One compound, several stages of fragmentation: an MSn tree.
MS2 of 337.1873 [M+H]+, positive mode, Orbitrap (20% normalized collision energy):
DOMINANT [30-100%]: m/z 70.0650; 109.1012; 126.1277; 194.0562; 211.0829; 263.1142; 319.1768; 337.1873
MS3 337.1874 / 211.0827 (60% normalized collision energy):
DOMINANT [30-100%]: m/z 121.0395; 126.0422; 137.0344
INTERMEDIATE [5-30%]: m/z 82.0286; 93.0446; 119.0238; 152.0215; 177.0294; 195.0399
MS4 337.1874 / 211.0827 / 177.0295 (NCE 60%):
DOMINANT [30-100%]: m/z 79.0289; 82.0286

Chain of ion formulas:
C16H25N4O4+, minus C8H14O gives C8H11N4O3+, minus H6N2 gives C8H5N2O3+
1. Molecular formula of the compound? C16H24N4O4
2. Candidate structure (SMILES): COc1ncc(NC(=O)NC2CC(C)(C)OC2(C)C)cc1C(N)=O
